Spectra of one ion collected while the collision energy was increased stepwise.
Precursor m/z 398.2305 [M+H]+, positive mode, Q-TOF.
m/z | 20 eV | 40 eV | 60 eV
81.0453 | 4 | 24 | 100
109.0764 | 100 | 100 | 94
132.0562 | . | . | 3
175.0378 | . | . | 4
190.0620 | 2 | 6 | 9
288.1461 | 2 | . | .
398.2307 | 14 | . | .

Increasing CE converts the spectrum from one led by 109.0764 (C6H9N2+) to one led by 81.0453 (C4H5N2+).
Fragments	109.0764 C6H9N2+; 81.0453 C4H5N2+
Formula	C20H27N7O2
Smiles	CCn1cc(CN2CCCN(C(=O)c3cnc4c(cnn4C)c3OC)CC2)cn1
Name	1-[(1-ethyl-1H-pyrazol-4-yl)methyl]-4-{4-methoxy-1-methyl-1H-pyrazolo[3,4-b]pyridine-5-carbonyl}-1,4-diazepane
